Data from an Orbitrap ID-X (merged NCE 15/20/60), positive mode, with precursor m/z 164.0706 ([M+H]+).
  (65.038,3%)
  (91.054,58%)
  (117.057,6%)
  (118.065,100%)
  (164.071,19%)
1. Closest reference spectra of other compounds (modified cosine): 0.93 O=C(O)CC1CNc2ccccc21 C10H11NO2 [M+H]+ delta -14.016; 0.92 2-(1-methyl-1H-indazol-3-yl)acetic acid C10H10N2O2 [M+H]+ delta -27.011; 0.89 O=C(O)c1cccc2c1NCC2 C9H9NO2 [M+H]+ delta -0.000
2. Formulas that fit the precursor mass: C9H9NO2 (0.0 ppm)
3. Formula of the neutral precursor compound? C9H9NO2
4. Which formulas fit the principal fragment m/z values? 118.065 C8H8N+; 117.057 C8H7N+; 91.054 C7H7+
5. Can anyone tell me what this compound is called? Indoline-3-carboxylic acid
6. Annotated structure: O=C(O)C1CNc2ccccc21
